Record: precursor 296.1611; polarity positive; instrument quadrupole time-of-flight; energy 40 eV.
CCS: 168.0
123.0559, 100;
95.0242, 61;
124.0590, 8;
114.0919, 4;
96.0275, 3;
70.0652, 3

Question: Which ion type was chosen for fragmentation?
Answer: [M+H]+
Question: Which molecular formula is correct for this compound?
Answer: C14H21N3O4
Question: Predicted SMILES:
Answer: CCn1cc(C(=O)N(CCC(=O)O)CC2CCCO2)cn1
